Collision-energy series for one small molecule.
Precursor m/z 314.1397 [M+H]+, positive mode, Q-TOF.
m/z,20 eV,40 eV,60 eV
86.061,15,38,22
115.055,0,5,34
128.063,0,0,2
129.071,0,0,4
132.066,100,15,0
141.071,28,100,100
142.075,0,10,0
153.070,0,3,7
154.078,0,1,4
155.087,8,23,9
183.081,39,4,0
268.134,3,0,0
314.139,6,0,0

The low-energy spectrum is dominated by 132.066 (C5H10NO3+), the high-energy spectrum by 141.071 (C11H9+).
1. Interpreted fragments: 183.081 C13H11O+; 155.087 C12H11+; 141.071 C11H9+; 132.066 C5H10NO3+; 86.061 C4H8NO+
2. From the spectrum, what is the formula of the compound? C18H19NO4
3. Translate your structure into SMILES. O=C(O)C1COCCN1C(=O)CCc1ccc2ccccc2c1
4. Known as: 4-[3-(naphthalen-2-yl)propanoyl]morpholine-3-carboxylic acid
